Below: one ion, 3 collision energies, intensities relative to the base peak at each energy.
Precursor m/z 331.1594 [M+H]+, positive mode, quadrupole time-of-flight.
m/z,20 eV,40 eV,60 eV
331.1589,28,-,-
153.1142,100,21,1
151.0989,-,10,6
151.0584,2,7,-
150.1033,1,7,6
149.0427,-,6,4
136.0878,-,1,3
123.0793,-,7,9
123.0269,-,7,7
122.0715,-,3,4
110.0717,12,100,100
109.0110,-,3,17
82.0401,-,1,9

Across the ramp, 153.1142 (C7H13N4+) is the base peak at the low end and 110.0717 (C5H8N3+) at the high end.
1. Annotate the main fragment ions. 153.1142 C7H13N4+; 151.0989 C7H11N4+; 110.0717 C5H8N3+; 109.0110 C6H5S+
2. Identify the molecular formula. C17H22N4OS
3. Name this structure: N-methyl-2-(phenylsulfanyl)-N-({5H,6H,7H-pyrrolo[2,1-c][1,2,4]triazol-3-yl}methyl)butanamide
4. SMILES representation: CCC(Sc1ccccc1)C(=O)N(C)Cc1nnc2n1CCC2
